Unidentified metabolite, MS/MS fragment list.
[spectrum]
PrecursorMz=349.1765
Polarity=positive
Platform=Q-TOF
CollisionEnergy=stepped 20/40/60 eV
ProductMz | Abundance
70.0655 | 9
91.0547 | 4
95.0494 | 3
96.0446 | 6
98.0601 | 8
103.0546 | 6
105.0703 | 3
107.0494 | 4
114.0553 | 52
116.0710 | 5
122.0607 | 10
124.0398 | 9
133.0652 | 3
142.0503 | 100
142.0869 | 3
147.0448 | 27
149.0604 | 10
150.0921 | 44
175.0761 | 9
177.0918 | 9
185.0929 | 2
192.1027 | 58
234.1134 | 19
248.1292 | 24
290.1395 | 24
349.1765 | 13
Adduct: [M+H]+
Formula: C18H24N2O5
Groups: carboxylic acid; amide; benzene ring; pyrrolidine
Smiles: N(C(C)=O)C(CC(=O)N1CCC(C(=O)O)C1)c1ccccc1OCC
